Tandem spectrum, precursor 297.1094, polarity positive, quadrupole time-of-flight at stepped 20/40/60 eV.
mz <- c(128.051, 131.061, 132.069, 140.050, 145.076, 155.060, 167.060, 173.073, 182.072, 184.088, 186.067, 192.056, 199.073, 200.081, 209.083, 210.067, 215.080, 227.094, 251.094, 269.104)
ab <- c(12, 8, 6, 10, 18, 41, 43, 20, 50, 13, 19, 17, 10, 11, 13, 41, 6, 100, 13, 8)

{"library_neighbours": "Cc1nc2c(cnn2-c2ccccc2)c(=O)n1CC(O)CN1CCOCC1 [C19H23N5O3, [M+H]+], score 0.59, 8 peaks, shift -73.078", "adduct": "[M+H]+", "candidate_formulas": "C14H12N6O2 (-0.2 ppm), C19H14F2O (+2.9 ppm), C16H21ClOS (+6.6 ppm); 43 CHNOPSFCl formulas within 10 ppm", "formula": "C14H12N6O2", "fragments": "132.069 C8H8N2+; 131.061 C8H7N2+", "rdbe": "12", "smiles": "CC(=O)Nc1cccc(NC(=O)c2ccc3nnnn3c2)c1"}
